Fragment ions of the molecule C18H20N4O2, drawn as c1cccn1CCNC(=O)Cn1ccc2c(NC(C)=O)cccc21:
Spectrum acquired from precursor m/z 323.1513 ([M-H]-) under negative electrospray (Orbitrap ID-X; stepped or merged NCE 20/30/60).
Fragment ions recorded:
- over 30%: 187.087 [C11H11N2O-]; 323.150 [C18H19N4O2-]
- 5 to 30%: 66.034 [C4H4N-]; 143.061 [C9H7N2-]; 145.076 [C9H9N2-]; 173.071 [C10H9N2O-]; 185.071 [C11H9N2O-]
- up to 5%: 41.998 [CNO-]; 58.029 [C2H4NO-]; 130.053 [C8H6N2-]; 131.061 [C8H7N2-]; 157.040 [C9H5N2O-]; 167.060 [C11H7N2-]; 256.108 [C14H14N3O2-]
